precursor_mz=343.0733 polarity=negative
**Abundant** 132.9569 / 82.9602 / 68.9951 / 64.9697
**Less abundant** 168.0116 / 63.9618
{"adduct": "[M-H]-", "neutral_mass": "344.0806", "candidate_formulas": "C15H15F3N2O2S (-0.2 ppm), C17H13FN2O5 (-0.8 ppm), C14H26Cl2OS2 (+1.1 ppm), C21H8N6 (-1.4 ppm), C12H22ClFN2O2S2 (+3.1 ppm); 56 CHNOPSFCl formulas within 5 ppm", "formula": "C15H15F3N2O2S", "fragments": "68.9951 CF3-, 64.9697 HO2S-, 63.9618 O2S-", "rdbe": "8", "smiles": "NC(c1ccccc1)C(NS(=O)(=O)C(F)(F)F)c1ccccc1", "instrument": "Orbitrap ID-X", "collision_energy": "NCE 60"}
